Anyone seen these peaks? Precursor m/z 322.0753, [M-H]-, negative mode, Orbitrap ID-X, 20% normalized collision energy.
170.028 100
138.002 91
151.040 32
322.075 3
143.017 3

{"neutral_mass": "323.0827", "formula": "C15H17NO5S", "fragments": "170.028 C7H8NO2S-, 151.040 C8H7O3-, 138.002 C6H4NOS-", "smiles": "COC(=O)c1cc(C)sc1NC(=O)C1CC=CCC1C(=O)O"}
